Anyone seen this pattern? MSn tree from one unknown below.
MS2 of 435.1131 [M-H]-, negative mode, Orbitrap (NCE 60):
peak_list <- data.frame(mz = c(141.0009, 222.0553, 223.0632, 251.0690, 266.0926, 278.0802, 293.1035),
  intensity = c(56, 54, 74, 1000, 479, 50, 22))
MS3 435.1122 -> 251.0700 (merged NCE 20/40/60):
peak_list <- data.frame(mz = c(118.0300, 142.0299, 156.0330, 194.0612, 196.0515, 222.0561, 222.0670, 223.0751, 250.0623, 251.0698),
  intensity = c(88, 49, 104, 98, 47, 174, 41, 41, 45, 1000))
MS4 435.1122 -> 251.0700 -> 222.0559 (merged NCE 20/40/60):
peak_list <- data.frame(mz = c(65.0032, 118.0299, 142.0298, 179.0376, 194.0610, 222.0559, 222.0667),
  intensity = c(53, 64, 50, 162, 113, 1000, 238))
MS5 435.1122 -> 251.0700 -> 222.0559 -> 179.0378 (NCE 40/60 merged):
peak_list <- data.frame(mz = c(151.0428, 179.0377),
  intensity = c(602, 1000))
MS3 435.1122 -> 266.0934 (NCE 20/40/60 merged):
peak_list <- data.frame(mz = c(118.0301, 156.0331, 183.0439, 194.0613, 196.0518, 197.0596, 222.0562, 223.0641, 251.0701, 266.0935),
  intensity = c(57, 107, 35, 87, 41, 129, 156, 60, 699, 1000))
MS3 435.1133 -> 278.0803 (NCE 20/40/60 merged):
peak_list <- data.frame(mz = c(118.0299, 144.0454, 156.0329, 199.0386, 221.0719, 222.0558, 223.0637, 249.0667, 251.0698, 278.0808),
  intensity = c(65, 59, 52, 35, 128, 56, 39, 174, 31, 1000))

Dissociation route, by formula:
C22H19N4O4S- -(C8H10NO2S)-> C14H9N3O2- -(HN2)-> C14H8NO2- -(C2H3O)-> C12H5NO-
C22H19N4O4S- -(C7H7NO2S)-> C15H12N3O2-
C22H19N4O4S- -(C7H9O2S)-> C15H10N4O2-
formula: C22H20N4O4S
smiles: COc1ccc(-c2cc3nc4c(c(=O)n3[nH]2)CN(S(=O)(=O)c2ccccc2)CC4)cc1
